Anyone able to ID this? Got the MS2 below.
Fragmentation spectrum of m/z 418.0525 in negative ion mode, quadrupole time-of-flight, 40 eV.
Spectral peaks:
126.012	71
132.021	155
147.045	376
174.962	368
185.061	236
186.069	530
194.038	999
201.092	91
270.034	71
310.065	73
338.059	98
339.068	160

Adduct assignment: [M-H]-. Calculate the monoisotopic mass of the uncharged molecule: 419.0594. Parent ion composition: C20H17ClNO5S-. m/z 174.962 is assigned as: C6H4ClO2S-. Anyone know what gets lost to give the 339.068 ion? CH2ClNO. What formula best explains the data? C20H18ClNO5S. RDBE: 12. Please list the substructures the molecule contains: amide, methoxy, benzene ring, furan, aryl chloride. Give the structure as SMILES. COc1cccc2cc(CNC(=O)C3(S(=O)(=O)c4ccc(Cl)cc4)CC3)oc12.
